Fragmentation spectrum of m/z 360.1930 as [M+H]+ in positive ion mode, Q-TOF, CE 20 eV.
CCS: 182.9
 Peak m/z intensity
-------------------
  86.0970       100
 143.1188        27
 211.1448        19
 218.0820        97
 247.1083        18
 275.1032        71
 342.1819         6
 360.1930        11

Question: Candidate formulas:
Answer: C16H32ClF2NOS (-1.1 ppm), C19H31ClFNS (+2.1 ppm), C19H25N3O4 (+3.4 ppm), C14H23F2N7O2 (-6.7 ppm), C14H25F4N3O3 (+7.0 ppm); 50 CHNOPSFCl formulas within 10 ppm
Question: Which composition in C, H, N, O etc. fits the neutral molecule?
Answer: C19H25N3O4
Question: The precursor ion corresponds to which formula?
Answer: C19H26N3O4+
Question: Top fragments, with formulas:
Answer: 275.1032 C14H15N2O4+, 218.0820 C12H12NO3+, 86.0970 C5H12N+
Question: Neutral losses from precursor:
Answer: C5H11N (piperidine) to 275.1032
Question: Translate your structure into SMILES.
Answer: COc1cc(C#N)ccc1OCCCC(=O)NCC(=O)N1CCCCC1
